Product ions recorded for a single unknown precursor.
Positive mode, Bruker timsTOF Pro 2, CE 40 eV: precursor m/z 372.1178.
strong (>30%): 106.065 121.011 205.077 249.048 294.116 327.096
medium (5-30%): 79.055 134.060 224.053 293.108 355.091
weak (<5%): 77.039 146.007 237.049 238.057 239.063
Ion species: [M+H]+
Precursor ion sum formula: C22H18N3OS+
Which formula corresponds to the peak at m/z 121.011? C7H5S+
List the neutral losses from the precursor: CH3NO (formamide (or NH3 + CO)) to 327.096
List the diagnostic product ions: 77.039 = phenyl
What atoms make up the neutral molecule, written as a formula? C22H17N3OS
Contained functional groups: amide, thioether, benzene ring
In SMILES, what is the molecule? NC(=O)C(Sc1nnc(-c2ccccc2)c2ccccc12)c1ccccc1
